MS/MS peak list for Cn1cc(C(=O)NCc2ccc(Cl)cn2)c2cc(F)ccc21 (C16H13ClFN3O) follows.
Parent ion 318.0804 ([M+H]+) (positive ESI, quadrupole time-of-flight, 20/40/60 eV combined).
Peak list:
- intense, 30-100%: 176.0513 [C10H7FNO+]
- moderate, 5-30%: 101.0388 148.0561 [C9H7FN+]
- faint, 0-5%: 121.0451 128.0496 [C9H6N+] 146.0407 [C9H5FN+]
